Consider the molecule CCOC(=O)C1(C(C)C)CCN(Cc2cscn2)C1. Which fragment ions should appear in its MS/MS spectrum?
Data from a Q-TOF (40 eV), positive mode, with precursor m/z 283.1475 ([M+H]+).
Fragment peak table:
{70.9959, 10} / {96.0815, 41} = C6H10N+ / {98.0067, 100} = C4H4NS+ / {110.0972, 7} = C7H12N+ / {111.1048, 18} = C7H13N+ / {127.0760, 8} = C7H11O2+ / {198.1496, 8} = C11H20NO2+ / {209.1114, 25} = C11H17N2S+
